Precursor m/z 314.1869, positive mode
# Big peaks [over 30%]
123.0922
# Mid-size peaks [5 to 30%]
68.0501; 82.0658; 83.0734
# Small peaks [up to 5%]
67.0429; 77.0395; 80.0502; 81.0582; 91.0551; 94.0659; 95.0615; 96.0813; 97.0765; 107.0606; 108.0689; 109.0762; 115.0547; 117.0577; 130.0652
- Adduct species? [M+H]+
- Proposed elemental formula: C18H23N3O2
- Which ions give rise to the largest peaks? 123.0922 C7H11N2+, 109.0762 C6H9N2+, 83.0734 C5H9N+, 82.0658 C5H8N+, 80.0502 C5H6N+, 68.0501 C4H6N+, 67.0429 C4H5N+
- Which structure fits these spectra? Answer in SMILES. COC1(c2ccccc2)CN(C(=O)C(C)c2c(C)n[nH]c2C)C1
- Which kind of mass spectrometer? Bruker timsTOF Pro 2
- Energy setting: 60 eV
- CCS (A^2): 185.3
